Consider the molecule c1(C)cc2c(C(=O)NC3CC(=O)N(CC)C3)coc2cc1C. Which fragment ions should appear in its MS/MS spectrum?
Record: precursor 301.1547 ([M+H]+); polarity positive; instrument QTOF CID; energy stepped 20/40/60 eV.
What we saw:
(91.0544,11)  (105.0290,7)  (106.0663,16)  (112.0755,100)  (113.0724,11)  (173.0600,16)
